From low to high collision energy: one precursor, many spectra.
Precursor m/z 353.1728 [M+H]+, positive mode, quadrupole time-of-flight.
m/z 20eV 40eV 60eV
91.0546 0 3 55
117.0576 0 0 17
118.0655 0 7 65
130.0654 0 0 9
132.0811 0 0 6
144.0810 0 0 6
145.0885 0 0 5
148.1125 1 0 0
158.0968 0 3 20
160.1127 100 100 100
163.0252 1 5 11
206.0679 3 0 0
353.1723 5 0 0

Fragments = 163.0252 C6H3N4O2+; 160.1127 C11H14N+; 158.0968 C11H12N+; 118.0655 C8H8N+; 117.0576 C8H7N+; 91.0546 C7H7+
Formula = C18H20N6O2
Smiles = CN(Cc1ccccc1N1CCCC1)C(=O)c1n[nH]c2c(=O)[nH]cnc12
